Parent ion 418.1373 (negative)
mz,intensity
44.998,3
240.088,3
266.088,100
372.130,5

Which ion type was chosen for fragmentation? [M+HCOO]-
So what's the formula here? C17H19N5O5
Rings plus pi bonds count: 11
Name: N6-(4-Hydroxybenzyl)-adenosine
Best-matching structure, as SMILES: OCC1OC(n2cnc3c(NCc4ccc(O)cc4)ncnc32)C(O)C1O
Instrument: Orbitrap ID-X
CE: NCE 20%
